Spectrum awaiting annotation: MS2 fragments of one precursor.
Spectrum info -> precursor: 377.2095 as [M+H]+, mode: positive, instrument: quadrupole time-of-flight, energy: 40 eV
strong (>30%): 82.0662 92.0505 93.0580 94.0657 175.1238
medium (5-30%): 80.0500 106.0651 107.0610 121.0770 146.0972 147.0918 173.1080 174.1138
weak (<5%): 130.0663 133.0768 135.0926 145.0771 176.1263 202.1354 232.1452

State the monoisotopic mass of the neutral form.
376.2012
Looking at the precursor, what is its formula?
C21H25N6O+
Identify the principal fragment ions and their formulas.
175.1238 C11H15N2+, 94.0657 C6H8N+, 93.0580 C6H7N+, 92.0505 C6H6N+, 82.0662 C5H8N+
Assignment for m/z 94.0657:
C6H8N+
To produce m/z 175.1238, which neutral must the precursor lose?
C10H10N4O
Which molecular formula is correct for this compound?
C21H24N6O
In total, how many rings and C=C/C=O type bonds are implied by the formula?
13
Functional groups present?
amide; tertiary amine; benzene ring; pyridine; piperidine
Structure, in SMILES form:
O=C(Cn1cc(-c2ccccc2)nn1)NC1CCN(Cc2cccnc2)CC1
